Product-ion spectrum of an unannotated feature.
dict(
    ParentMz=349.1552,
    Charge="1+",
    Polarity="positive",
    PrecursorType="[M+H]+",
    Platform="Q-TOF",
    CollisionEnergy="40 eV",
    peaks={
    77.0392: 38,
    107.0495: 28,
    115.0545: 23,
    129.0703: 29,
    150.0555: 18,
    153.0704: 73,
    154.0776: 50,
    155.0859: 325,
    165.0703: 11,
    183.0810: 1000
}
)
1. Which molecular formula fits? C21H20N2O3
2. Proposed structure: Cc1cc(=O)c(C(=O)NCc2ccc(Oc3ccccc3)cc2)cn1C
